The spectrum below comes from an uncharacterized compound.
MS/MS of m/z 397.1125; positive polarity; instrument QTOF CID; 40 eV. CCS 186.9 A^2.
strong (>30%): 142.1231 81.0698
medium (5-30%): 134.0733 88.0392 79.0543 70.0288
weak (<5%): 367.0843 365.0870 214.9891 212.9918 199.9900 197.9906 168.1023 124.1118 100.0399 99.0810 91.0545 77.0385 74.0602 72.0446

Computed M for [M+H]+: 397.1125 - 1.0073 = 396.1052
The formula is C18H25BrN2O3 (+0.9 ppm, RDBE 7).
Fragment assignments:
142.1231 C8H16NO+, loss of C10H10BrNO2
134.0733 C9H10O+, loss of C9H16BrN2O2
88.0392 C3H6NO2+, loss of C15H20BrNO
81.0698 C6H9+, loss of C12H17BrN2O3
79.0543 C6H7+, loss of C12H19BrN2O3
74.0602 C3H8NO+, loss of C15H18BrNO2
70.0288 C3H4NO+, loss of C15H22BrNO2
Substructure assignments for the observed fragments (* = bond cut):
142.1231 *N1CCOCC2(CCC2)C1
134.0733 *c1cccc(C(*)COC)c1
81.0698 *CC1(C*)CCC1
74.0602 *NC(*)COC
These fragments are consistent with N-[1-(3-bromophenyl)-2-methoxyethyl]-6-oxa-9-azaspiro[3.6]decane-9-carboxamide, C18H25BrN2O3 (COCC(NC(=O)N1CCOCC2(CCC2)C1)c1cccc(Br)c1).
The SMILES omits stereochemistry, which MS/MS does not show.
